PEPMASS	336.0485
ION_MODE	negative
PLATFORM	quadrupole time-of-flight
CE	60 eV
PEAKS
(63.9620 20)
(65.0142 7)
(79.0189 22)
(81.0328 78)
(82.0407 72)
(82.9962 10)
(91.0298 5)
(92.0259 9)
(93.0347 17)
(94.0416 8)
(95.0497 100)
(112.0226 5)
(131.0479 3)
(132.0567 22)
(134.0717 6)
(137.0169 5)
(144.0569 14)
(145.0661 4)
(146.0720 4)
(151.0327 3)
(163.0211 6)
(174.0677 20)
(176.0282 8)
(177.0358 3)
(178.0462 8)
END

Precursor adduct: [M-H]-. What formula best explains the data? C14H15N3O3S2. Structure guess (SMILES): Cc1cc(S(=O)(=O)Nc2ccnn2Cc2ccsc2)c(C)o1.
